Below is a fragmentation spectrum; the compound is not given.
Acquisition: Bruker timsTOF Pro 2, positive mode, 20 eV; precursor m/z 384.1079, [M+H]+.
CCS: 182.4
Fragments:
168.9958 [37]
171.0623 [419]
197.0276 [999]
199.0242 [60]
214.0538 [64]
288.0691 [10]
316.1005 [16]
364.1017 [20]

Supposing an [M+H]+ ion, M works out to 384.1079 - 1.0073 = 383.1006 Da.
At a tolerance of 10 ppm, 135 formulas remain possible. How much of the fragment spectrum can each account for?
C11H19FN5O7P 0.0 ppm, 100%
C16H13F4N5O2 +0.2 ppm, 100%
C18H19F2NO4S +0.9 ppm, 100%
C21H16ClF2N3 +1.4 ppm, 100%
C11H14ClF4N9 +2.5 ppm, 100%
Spectrum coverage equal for C18H19F2NO4S and C16H13F4N5O2. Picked C18H19F2NO4S, +0.9 ppm, RDBE 9.
With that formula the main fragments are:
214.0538 C9H12NO3S+, loss of C9H8F2O
171.0623 C9H9F2O+, loss of C9H11NO3S
168.9958 C7H5O3S+, loss of C11H15F2NO
Candidate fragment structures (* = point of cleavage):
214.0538 *NC(=O)c1ccccc1S(=O)(=O)CC
171.0623 *C(C)c1cccc(OC(F)F)c1
168.9958 *C(=O)c1ccccc1S(*)(=O)=O
Best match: CCS(=O)(=O)c1ccccc1C(=O)NC(C)c1cccc(OC(F)F)c1 [C18H19F2NO4S]
